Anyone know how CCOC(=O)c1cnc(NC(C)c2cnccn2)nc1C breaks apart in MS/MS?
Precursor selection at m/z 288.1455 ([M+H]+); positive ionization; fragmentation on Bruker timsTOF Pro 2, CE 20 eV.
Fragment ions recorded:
(107.061,56%) (136.051,3%) (154.062,27%) (182.093,100%) (260.115,3%) (288.146,80%)
